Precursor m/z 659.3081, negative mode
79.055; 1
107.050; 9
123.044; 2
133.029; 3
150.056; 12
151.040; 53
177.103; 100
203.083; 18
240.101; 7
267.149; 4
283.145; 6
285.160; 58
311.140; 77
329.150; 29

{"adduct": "[2M-H]-", "formula": "C18H22N2O4", "precursor_ion": "C36H43N4O8-", "fragments": "329.150 C18H21N2O4-, 311.140 C18H19N2O3-, 285.160 C17H21N2O2-, 203.083 C11H11N2O2-, 177.103 C10H13N2O-, 151.040 C8H7O3-, 150.056 C8H8NO2-, 107.050 C7H7O-", "smiles": "CCNC(=O)c1ccc(C)c(NC(=O)C2CC=CCC2C(=O)O)c1", "name": "6-{[5-(ethylcarbamoyl)-2-methylphenyl]carbamoyl}cyclohex-3-ene-1-carboxylic acid", "instrument": "Bruker timsTOF Pro 2", "collision_energy": "60 eV", "ccs": "248.0"}
